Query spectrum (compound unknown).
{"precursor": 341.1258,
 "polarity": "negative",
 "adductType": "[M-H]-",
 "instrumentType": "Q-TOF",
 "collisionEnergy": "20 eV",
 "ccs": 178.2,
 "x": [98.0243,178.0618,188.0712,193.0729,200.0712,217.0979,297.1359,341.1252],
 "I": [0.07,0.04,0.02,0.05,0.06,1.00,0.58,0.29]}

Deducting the [M-H]- adduct from the precursor gives 341.1258 + 1.0073 = 342.1331 Da.
Considering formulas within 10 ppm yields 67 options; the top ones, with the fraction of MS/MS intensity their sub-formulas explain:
C17H18N4O4 +0.8 ppm, 100%
C10H18N10O2S -1.2 ppm, 100%
C14H19FN4O5 -2.5 ppm, 100%
C12H19ClN8O2 +3.3 ppm, 100%
Fragment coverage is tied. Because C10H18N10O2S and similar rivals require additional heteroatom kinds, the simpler C17H18N4O4 is chosen (+0.8 ppm; RDBE 11).
What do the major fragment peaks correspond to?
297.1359 C16H17N4O2-, loss of carbon dioxide (CO2)
217.0979 C12H13N2O2-, loss of C5H4N2O2
200.0712 C12H10NO2-, loss of C5H7N3O2
193.0729 C8H9N4O2-, loss of C9H8O2
178.0618 C8H8N3O2-, loss of C9H9NO2
98.0243 C4H4NO2-, loss of C13H13N3O2
Suggested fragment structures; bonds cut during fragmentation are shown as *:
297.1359 *Cn1ccc(NC(=O)C2CC(=O)N(Cc3ccccc3)C2)n1
217.0979 *NC(=O)C1CC(=O)N(Cc2ccccc2)C1
200.0712 *C(=O)C1CC(=O)N(Cc2ccccc2)C1
193.0729 *N1CC(C(=O)Nc2ccn(*)n2)CC1=O
What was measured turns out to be c1cc(NC(=O)C2CC(=O)N(Cc3ccccc3)C2)nn1CC(=O)O, i.e. C17H18N4O4.
